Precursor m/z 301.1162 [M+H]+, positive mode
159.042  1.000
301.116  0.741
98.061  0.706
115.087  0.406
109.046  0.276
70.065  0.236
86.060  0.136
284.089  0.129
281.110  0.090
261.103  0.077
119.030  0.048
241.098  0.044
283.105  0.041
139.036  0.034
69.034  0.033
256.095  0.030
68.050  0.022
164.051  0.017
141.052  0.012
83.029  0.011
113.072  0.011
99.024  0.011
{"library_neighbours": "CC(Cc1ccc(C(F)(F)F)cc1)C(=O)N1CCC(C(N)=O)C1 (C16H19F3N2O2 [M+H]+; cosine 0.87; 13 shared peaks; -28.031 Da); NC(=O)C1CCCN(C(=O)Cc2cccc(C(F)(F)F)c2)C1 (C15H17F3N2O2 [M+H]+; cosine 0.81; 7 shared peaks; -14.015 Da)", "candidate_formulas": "C14H15F3N2O2 (+1.2 ppm), C10H17N6O3P (-3.5 ppm), C9H16ClF3N6 (+4.1 ppm), C10H22FN2O3PS (+5.5 ppm), C11H16N4O6 (+6.5 ppm); 41 CHNOPSFCl formulas within 10 ppm", "formula": "C14H15F3N2O2", "precursor_ion": "C14H16F3N2O2+", "fragments": "159.042 C8H6F3+; 115.087 C5H11N2O+; 98.061 C5H8NO+", "smiles": "NC(=O)C1CCN(C(=O)Cc2cccc(C(F)(F)F)c2)C1", "instrument": "Bruker timsTOF Pro 2", "collision_energy": "20/40/60 eV combined", "ccs": "166.1"}
